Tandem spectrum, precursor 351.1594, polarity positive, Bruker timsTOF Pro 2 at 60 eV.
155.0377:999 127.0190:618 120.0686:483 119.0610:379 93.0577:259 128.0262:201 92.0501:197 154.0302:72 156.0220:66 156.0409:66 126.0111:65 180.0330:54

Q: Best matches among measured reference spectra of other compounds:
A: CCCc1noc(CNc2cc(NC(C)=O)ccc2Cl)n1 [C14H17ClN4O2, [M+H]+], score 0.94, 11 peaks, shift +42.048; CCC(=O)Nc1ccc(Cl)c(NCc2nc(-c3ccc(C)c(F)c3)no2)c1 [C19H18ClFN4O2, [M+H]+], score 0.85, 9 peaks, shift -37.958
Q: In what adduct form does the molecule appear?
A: [M+H]+
Q: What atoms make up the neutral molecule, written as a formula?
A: C17H23ClN4O2
Q: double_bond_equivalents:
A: 8
Q: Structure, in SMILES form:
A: CCCC(=O)Nc1ccc(Cl)c(NCc2noc(C(C)(C)C)n2)c1
